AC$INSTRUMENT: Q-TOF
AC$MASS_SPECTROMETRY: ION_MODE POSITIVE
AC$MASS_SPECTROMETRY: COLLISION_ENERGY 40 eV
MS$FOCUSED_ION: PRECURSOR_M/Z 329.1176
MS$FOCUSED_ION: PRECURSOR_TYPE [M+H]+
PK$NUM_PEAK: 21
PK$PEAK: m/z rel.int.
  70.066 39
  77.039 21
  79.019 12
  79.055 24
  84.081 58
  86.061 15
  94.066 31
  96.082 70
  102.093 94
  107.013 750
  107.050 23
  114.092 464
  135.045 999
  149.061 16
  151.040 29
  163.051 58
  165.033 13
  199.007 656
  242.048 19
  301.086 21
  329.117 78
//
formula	C14H20N2O5S
groups	secondary amine; sulfonamide; benzene ring
smiles	O=S(=O)(NCC1CNCCCO1)c1cccc2c1OCCO2
